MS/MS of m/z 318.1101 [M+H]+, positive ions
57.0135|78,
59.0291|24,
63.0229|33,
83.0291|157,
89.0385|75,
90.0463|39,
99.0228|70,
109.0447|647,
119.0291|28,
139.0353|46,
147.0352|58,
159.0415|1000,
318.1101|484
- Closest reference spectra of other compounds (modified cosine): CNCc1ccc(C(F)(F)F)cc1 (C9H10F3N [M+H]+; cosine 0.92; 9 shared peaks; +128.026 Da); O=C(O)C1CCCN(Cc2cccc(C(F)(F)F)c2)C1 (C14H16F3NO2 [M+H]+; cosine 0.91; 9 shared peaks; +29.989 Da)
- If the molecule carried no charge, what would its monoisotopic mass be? 317.1027
- Candidate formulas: C18H14F3NO (+0.2 ppm), C8H12F5N7O (+1.5 ppm), C21H13F2N (+3.8 ppm); 26 CHNOPSFCl formulas within 5 ppm
- Identify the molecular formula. C18H14F3NO
- Which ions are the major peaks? 159.0415 C8H6F3+; 139.0353 C8H5F2+; 109.0447 C7H6F+; 90.0463 C7H6+; 89.0385 C7H5+
- Write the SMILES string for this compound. Cc1cc(=O)n(Cc2cccc(C(F)(F)F)c2)c2ccccc12
- Instrument: Orbitrap ID-X, MSn scans merged into one pseudo-MS2
- Collision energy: NCE 20/30/40/45/60 merged
